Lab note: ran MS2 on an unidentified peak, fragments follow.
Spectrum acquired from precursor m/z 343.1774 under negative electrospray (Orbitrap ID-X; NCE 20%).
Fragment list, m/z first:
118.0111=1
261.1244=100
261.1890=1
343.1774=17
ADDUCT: [M-H]-
FORMULA: C18H24N4O3
SMILES: Cc1cc(C(=O)NCC(O)c2ccnn2C)ccc1N1CCOCC1
